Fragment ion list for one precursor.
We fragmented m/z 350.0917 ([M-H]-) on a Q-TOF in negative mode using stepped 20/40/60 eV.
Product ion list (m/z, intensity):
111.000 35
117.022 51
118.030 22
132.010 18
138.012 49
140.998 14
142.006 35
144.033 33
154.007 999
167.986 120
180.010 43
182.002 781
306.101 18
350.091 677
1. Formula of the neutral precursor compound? C16H18ClN3O4
2. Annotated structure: O=c1oc2cc(Cl)ccc2n1CC(=O)NC1CCN(C(C)=O)CC1
